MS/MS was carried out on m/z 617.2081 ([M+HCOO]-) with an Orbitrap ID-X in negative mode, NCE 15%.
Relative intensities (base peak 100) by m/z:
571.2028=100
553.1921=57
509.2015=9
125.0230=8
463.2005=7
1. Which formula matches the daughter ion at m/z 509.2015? C25H33O11-
2. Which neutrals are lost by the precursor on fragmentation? CH2O2 (formic acid from the adduct) to 571.2028
3. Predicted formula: C26H36O14
4. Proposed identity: Eurycomanol 2-O-
5. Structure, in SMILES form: C=C1C(O)C2(O)OCC34C(CC5C(C)=CC(OC6OC(CO)C(O)C(O)C6O)C(O)C5(C)C23)OC(=O)C(O)C14O
6. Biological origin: Eurycoma longifolia
